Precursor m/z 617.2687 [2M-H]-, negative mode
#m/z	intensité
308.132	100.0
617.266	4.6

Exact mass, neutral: 309.1376. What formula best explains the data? C16H20FNO4. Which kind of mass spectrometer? Bruker timsTOF Pro 2. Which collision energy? 20 eV. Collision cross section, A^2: 236.9.
